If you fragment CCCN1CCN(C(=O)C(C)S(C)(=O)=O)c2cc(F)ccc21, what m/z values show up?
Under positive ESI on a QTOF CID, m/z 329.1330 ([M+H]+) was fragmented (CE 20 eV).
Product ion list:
329.1336 ... 100 | 194.1224 ... 83 | 250.1482 ... 34 | 221.1456 ... 3 | 249.1404 ... 3 | 165.0835 ... 2
CCS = 169.0
